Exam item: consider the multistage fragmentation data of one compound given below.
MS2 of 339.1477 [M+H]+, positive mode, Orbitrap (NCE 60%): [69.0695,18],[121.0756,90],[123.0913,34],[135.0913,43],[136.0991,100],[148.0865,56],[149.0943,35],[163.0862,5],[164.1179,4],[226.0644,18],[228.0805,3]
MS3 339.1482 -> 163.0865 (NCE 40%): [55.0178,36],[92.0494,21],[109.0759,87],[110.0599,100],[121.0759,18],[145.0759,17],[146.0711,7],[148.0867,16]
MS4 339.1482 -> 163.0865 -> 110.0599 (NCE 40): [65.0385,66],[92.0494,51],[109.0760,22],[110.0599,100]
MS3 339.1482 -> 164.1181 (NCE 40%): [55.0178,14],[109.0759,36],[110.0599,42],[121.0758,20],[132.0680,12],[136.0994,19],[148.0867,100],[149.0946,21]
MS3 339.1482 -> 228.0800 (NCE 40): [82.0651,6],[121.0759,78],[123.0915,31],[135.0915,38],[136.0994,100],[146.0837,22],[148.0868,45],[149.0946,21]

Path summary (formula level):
C15H23N4O3S+ -(C6H12N2O2S)-> C9H11N2O+ -(C3H3N)-> C6H8NO+
C15H23N4O3S+ -(C6H9NO3S)-> C9H14N3+
C15H23N4O3S+ -(C6H9NO)-> C9H14N3O2S+
formula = C15H22N4O3S
smiles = N(C(=O)NC1CCCC1)c1cc2c(cc1C)N(C)S(=O)(=O)N2C
